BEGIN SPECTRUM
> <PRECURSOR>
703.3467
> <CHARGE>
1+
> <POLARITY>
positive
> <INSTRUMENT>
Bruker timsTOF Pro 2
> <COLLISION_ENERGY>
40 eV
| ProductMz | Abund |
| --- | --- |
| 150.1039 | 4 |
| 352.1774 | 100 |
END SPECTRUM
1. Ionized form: [2M+H]+
2. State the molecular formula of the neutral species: C19H21N5O2
3. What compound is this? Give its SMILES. Cc1nc(-c2ccccc2)oc1C(=O)NC(C)c1nnc2n1CCCC2
